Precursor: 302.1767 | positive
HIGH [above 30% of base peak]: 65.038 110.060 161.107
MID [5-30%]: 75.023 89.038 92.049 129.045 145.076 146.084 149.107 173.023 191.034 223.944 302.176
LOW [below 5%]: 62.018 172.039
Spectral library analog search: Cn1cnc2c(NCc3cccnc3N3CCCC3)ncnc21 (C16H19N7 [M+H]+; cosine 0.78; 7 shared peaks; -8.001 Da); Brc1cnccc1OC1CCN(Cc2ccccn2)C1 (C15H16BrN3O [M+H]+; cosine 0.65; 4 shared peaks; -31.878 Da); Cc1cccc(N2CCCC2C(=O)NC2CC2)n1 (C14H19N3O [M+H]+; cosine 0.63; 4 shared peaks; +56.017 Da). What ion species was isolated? [M+H]+. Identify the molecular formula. C16H20FN5. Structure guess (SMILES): CCc1ncnc(NCc2cccnc2N2CCCC2)c1F. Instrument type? Orbitrap ID-X, MSn scans merged into one pseudo-MS2. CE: merged NCE 15/20/30/40/60.
